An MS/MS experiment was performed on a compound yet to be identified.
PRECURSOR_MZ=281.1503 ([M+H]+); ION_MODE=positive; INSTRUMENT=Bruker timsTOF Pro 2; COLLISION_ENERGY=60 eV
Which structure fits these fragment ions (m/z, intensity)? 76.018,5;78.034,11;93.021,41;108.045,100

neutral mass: 280.1423
precursor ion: C14H21N2O4+
fragments: 108.045 C6H6NO+, 93.021 C5H3NO+, 78.034 C5H4N+, 76.018 C5H2N+
formula: C14H20N2O4
rdbe: 6
groups: carboxylic acid; amide; methoxy; pyridine
smiles: COc1ccnc(C(=O)N(C)C(CC(C)C)C(=O)O)c1
